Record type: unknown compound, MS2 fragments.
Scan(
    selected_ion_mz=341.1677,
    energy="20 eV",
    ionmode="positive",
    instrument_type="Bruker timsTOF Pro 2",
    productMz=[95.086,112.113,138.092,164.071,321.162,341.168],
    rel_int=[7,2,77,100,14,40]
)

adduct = [M+H]+
formula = C17H22F2N2O3
smiles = COc1ccc(OC(F)F)c(CNC(=O)N2CCC3CCCC32)c1
